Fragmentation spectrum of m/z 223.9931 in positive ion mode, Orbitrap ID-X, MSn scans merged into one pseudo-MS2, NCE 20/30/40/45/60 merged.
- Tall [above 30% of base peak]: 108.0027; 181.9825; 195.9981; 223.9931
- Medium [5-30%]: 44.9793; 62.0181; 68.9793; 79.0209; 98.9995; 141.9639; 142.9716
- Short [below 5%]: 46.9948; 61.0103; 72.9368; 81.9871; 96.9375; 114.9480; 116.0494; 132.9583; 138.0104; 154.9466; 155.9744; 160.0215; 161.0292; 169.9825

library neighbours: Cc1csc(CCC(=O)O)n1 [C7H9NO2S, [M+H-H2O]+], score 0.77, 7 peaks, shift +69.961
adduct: [M+H-H2O]+
candidate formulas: C10H8ClNO2S (-0.2 ppm), C9H8NO3PS (+0.6 ppm), C5H5F2N3O4S (-2.1 ppm), C8H4FN3O3S (+2.7 ppm), C7H6ClF2NO4 (+4.3 ppm); 11 CHNOPSFCl formulas within 5 ppm
formula: C10H8ClNO2S
fragments: 195.9981 C9H7ClNS+; 181.9825 C8H5ClNS+; 161.0292 C9H7NS+; 160.0215 C9H6NS+
neutral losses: CO (carbon monoxide) to 195.9981
smiles: c12ccc(Cl)cc1nc(CCC(=O)O)s2
